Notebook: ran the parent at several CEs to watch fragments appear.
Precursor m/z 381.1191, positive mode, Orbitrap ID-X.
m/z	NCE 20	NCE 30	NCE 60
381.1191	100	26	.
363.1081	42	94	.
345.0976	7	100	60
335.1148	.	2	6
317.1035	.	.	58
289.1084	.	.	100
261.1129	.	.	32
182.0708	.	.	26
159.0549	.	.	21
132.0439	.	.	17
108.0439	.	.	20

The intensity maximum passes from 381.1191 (C19H17N4O5+) at low energy to 289.1084 (C17H13N4O+) at high energy.
1. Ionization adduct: [M+H]+
2. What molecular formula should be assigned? C19H16N4O5
3. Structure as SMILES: O=C(O)Cc1ccc(Nc2nccc(Nc3ccc(O)c(C(=O)O)c3)n2)cc1
